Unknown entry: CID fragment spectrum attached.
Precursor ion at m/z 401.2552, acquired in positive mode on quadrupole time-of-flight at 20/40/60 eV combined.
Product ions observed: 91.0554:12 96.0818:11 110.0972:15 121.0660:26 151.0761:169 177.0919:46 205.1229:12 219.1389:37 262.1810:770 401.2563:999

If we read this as [M+H]+, the neutral should be 401.2552 - 1.0073 = 400.2479 Da.
For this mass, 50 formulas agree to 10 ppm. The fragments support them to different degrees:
C15H32N10OS -0.5 ppm, 100%
C22H32N4O3 +1.2 ppm, 100%
C19H33FN4O4 -1.6 ppm, 100%
Rather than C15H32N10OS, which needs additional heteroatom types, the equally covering C22H32N4O3 is selected (+1.2 ppm, RDBE 9).
The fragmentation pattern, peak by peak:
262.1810 C16H24NO2+, loss of C6H9N3O
219.1389 C14H19O2+, loss of C8H14N4O
177.0919 C11H13O2+, loss of C11H20N4O
151.0761 C9H11O2+, loss of C13H22N4O
Give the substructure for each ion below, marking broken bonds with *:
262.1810 *CN1CCC(CCc2cc(OC)cc(OC)c2)CC1
177.0919 *C(*)CCc1cc(OC)cc(OC)c1
151.0761 *Cc1cc(OC)cc(OC)c1
Answer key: 2-{4-[2-(3,5-dimethoxyphenyl)ethyl]piperidin-1-yl}-N-(1,3-dimethyl-1H-pyrazol-5-yl)acetamide (C22H32N4O3); SMILES COc1cc(CCC2CCN(CC(=O)Nc3cc(C)nn3C)CC2)cc(OC)c1
